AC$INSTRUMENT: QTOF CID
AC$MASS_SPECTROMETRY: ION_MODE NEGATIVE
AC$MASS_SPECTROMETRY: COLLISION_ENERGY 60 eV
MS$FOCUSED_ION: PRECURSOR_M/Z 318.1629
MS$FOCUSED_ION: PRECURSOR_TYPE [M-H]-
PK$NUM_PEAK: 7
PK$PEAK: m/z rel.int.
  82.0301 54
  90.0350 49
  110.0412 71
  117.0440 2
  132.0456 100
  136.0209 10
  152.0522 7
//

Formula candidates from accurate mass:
C18H26NO2P (+0.2 ppm), C10H22FN9S (-0.4 ppm), C17H22FN3O2 (+1.8 ppm); 21 CHNOPSFCl formulas within 10 ppm
Anyone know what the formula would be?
C17H22FN3O2
Substructures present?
amide; nitrile; benzene ring; aryl fluoride
SMILES:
CC(=O)Nc1ccc(F)c(C(=O)N(CCC#N)CC(C)(C)C)c1
Structure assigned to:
N-(2-cyanoethyl)-N-(2,2-dimethylpropyl)-5-acetamido-2-fluorobenzamide
